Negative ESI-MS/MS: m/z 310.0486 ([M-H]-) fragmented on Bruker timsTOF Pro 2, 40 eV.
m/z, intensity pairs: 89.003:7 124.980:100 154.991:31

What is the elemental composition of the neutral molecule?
C14H14ClNO5
Structural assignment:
O=C(O)C1CCCN(C(=O)c2cc(Cl)c3c(c2)OCO3)C1
